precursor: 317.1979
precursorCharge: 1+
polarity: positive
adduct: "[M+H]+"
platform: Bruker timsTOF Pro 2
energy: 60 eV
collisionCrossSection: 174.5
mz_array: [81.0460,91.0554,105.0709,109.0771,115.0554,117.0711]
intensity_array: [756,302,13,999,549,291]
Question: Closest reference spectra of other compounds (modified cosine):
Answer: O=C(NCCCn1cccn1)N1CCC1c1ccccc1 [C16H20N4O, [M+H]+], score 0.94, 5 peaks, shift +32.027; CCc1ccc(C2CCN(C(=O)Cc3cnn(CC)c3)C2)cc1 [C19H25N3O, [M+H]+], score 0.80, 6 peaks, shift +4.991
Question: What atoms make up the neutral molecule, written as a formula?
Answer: C17H24N4O2
Question: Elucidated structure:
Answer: CCn1ccc(CNC(=O)NC(C)(COC)c2ccccc2)n1
